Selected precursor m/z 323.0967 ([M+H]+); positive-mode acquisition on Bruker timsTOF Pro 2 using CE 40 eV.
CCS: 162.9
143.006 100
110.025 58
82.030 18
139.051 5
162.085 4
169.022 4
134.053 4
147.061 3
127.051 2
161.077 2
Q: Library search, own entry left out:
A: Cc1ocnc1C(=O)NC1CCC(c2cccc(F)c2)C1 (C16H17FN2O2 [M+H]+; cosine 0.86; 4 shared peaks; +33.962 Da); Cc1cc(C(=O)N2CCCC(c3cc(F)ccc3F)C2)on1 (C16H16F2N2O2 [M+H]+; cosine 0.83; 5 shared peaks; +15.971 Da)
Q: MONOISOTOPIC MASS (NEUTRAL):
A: 322.0884
Q: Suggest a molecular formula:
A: C16H16ClFN2O2
Q: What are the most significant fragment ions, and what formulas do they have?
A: 169.022 C9H7ClF+, 162.085 C11H11F+, 143.006 C7H5ClF+, 139.051 C6H7N2O2+, 110.025 C5H4NO2+
Q: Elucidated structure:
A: C(=O)(c1cc(C)no1)N1CCCC1Cc1c(F)cccc1Cl
